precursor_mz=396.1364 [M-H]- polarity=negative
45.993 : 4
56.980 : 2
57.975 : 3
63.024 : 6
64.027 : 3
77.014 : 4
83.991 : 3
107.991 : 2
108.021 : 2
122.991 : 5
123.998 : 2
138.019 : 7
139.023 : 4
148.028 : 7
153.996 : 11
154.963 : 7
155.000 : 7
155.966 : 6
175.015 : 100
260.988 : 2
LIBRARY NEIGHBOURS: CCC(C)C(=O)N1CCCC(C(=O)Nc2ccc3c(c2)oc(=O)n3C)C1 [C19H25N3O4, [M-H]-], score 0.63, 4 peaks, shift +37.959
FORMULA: C21H20FN3O4
FRAGMENTS: 175.015 C8H3N2O3-, 148.028 C7H4N2O2-, 63.024 C5H3-
SMILES: O=C(Nc1ccc2[nH]c(=O)oc2c1)C(=O)N1CCC(Cc2ccc(F)cc2)CC1
NAME: Radiprodil
INSTRUMENT: Orbitrap ID-X
COLLISION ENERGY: 60% (normalized)
